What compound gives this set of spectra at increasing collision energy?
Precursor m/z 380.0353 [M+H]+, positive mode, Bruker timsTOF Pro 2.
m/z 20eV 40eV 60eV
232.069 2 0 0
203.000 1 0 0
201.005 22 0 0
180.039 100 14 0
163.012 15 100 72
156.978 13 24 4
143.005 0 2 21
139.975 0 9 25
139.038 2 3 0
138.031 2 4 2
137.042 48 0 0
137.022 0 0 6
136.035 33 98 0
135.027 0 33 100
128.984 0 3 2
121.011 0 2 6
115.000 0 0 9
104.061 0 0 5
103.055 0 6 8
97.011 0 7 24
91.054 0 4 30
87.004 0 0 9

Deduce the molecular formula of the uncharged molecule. C13H12F3N3O3S2. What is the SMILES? CC1CC(NC(=O)c2cc(C(F)(F)F)n[nH]2)c2ccsc2S1(=O)=O.
